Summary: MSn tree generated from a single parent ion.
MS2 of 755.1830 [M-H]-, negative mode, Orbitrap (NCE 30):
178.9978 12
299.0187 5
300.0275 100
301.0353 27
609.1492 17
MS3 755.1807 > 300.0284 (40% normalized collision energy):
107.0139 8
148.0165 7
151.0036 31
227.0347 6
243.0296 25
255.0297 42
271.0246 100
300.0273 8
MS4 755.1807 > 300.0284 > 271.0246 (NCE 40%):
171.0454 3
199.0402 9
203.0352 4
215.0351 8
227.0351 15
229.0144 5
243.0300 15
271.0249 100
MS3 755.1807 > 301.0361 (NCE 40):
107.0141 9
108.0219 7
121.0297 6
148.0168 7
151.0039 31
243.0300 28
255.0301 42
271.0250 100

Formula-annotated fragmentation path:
C36H35O18- -(C21H27O11)-> C15H8O7- -(CHO)-> C14H7O6-
C36H35O18- -(C21H26O11)-> C15H9O7-
Top-ranked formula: C36H36O18
Record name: Quercetin 3-O-[2''-O-(6'''-O-p-coumaroyl)-b-D-glucopyranosyl]-a-L-rhamnopyranoside
Tentative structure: c1(-c2oc3cc(O)cc(O)c3c(=O)c2OC2OC(C)C(O)C(O)C2OC2OC(COC(=O)C=Cc3ccc(O)cc3)C(O)C(O)C2O)ccc(O)c(O)c1
